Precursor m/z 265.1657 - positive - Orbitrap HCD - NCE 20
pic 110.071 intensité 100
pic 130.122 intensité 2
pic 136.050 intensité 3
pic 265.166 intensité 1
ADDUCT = [M+H]+
FORMULA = C13H20N4O2
NAME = 3-(2-methylpyrimidin-4-yl)-1-[1-(oxan-4-yl)ethyl]urea
SMILES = Cc1nccc(NC(=O)NC(C)C2CCOCC2)n1
